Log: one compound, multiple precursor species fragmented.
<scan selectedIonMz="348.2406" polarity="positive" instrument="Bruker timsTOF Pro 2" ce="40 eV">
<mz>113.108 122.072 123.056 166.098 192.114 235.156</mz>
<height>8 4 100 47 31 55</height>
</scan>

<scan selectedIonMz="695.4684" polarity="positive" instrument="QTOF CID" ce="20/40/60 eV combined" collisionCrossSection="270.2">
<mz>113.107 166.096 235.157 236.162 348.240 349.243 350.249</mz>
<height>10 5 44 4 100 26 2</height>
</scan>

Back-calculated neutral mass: 347.2333 from 348.2406 as [M+H]+; 347.2306 from 695.4684 as [2M+H]+.
Q: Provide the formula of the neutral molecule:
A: C18H29N5O2
Q: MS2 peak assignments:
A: from the [M+H]+ precursor, 235.156 C12H19N4O+; 192.114 C10H14N3O+; 166.098 C8H12N3O+; 123.056 C6H7N2O+; 113.108 C6H13N2+
Q: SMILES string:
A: Cc1cc(C(=O)N2CCN(C(C)C(=O)NC3CCCC3)CC2)nn1C
